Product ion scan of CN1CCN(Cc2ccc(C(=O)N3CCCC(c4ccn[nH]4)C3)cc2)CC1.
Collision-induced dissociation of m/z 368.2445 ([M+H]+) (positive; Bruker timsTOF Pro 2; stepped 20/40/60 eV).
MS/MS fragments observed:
368.245   100
150.103   34
91.054   28
268.145   21
240.150   18
217.133   10
119.049   9
99.092   5
Ion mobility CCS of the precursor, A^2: 183.9
